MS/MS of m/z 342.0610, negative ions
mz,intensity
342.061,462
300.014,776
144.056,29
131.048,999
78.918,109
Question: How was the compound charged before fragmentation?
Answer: [M-H]-
Question: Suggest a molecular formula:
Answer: C17H18BrN3
Question: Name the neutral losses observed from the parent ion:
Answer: C3H6 (propene) to 300.014
Question: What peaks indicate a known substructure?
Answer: 78.918 = bromide
Question: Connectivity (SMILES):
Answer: CC(C)n1c(NCc2ccc(Br)cc2)nc2ccccc21
Question: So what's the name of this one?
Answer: N-[(4-BROMOPHENYL)METHYL]-1-(PROPAN-2-YL)-1H-1,3-BENZODIAZOL-2-AMINE
Question: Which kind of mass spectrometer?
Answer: Orbitrap ID-X
Question: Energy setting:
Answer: merged NCE 20/30/45/60
